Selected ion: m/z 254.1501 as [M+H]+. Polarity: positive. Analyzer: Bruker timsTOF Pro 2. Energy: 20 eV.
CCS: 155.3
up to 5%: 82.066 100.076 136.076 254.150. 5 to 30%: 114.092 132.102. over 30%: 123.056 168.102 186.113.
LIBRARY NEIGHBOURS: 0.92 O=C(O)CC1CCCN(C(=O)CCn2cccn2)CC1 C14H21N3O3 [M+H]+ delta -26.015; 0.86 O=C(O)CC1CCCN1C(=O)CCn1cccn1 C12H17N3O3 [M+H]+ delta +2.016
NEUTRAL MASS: 253.1426
FORMULA: C12H19N3O3
SMILES: COC1CC(CO)N(C(=O)CCn2cccn2)C1
NAME: 1-[(2S,4S)-2-(hydroxymethyl)-4-methoxypyrrolidin-1-yl]-3-(1H-pyrazol-1-yl)propan-1-one
